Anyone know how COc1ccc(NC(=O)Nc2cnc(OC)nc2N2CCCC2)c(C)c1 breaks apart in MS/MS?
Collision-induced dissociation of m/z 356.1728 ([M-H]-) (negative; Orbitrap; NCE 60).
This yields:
178.085;54[C8H10N4O-] 150.054;13[C6H6N4O-] 149.046;10[C6H5N4O-]
135.030;8[C5H3N4O-] 121.052;100 108.020;5
44.998;87
